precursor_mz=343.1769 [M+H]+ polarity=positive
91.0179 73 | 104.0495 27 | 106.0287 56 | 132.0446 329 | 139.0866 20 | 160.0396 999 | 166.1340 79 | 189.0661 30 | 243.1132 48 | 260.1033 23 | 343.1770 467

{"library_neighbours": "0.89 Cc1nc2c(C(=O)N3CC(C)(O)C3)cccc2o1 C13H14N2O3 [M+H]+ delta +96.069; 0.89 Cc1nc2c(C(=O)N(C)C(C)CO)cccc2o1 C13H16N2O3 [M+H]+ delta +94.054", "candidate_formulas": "C15H31FO3S2 (-0.7 ppm), C18H22N4O3 (+1.3 ppm), C15H26N4O3S (-8.6 ppm); 49 CHNOPSFCl formulas within 10 ppm", "formula": "C18H22N4O3", "fragments": "166.1340 C9H16N3+, 160.0396 C9H6NO2+, 132.0446 C8H6NO+", "smiles": "Cc1nc2c(C(=O)N3CCC(N4CCCNC4=O)CC3)cccc2o1", "instrument": "Bruker timsTOF Pro 2", "collision_energy": "stepped 20/40/60 eV", "ccs": "175.3"}
